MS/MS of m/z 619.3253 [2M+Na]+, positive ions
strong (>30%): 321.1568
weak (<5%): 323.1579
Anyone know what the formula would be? C18H22N2O2
Formula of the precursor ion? C36H44N4NaO4+
Fragment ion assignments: 321.1568 C18H22N2NaO2+
Which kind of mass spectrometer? Bruker timsTOF Pro 2
Which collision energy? 40 eV
Collision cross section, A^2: 242.5
